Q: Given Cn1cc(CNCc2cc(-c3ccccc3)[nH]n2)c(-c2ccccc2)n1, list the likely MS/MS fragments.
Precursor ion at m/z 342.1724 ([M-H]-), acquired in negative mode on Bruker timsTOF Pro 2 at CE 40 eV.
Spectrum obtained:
tall (30-100%)	156.0691 [C10H8N2-], 157.0770 [C10H9N2-]
medium (5-30%)	114.0468, 143.0614 [C9H7N2-], 168.0561 [C10H6N3-], 170.0718 [C10H8N3-], 172.0876 [C10H10N3-], 184.0881 [C11H10N3-], 340.1583, 342.1734 [C21H20N5-]
